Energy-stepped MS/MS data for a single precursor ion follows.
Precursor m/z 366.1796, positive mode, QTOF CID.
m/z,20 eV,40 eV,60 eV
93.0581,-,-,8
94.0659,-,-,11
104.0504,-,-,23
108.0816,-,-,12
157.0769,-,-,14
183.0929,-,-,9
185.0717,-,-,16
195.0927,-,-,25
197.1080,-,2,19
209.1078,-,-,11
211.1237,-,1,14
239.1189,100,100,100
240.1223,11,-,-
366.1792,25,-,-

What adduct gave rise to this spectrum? [M+H]+
Best-fit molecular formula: C19H22F3N3O
Any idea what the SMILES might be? FC(F)(F)CN(CC)C(=O)c1nc(-c2ccccc2)n2c1CCCCC2
